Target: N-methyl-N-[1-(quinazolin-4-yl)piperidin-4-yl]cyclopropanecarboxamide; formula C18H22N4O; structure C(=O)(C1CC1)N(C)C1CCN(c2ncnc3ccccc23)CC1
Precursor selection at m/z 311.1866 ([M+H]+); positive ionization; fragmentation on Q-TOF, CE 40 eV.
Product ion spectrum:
70.067 35 C4H8N+
131.061 40 C8H7N2+
158.072 999 C9H8N3+
166.123 100 C10H16NO+
184.088 61 C11H10N3+
212.119 233 C13H14N3+
243.161 78 C14H19N4+
311.187 46 C18H23N4O+
Collision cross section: 175.3
